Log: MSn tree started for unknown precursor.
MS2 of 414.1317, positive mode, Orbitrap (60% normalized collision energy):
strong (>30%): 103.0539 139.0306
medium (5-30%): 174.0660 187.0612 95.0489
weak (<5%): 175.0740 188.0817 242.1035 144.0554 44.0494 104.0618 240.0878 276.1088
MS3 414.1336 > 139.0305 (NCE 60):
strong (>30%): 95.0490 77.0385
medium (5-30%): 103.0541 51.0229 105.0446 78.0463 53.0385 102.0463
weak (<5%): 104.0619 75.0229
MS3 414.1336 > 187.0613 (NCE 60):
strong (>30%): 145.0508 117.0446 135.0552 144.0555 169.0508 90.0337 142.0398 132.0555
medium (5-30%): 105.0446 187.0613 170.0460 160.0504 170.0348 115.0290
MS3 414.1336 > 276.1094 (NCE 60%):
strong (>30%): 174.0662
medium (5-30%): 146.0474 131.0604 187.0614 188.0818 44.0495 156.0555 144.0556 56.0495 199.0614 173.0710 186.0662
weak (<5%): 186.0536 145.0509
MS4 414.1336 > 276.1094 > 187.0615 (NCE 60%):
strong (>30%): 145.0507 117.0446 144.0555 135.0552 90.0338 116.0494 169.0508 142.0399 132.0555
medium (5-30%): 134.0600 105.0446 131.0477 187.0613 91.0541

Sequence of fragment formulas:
C20H21ClN5O3+ -(C12H13N5O3)-> C8H8Cl+
C20H21ClN5O3+ -(C11H14ClNO2)-> C9H7N4O+
C20H21ClN5O3+ -(C8H7Cl)-> C12H14N5O3+ -(C3H7NO2)-> C9H7N4O+
Q: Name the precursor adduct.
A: [M+H]+
Q: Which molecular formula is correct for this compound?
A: C20H20ClN5O3
Q: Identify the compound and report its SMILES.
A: CC(c1ccccc1Cl)N1CCN(c2cc3nc[nH]c(=O)c3cc2[N+](=O)[O-])CC1
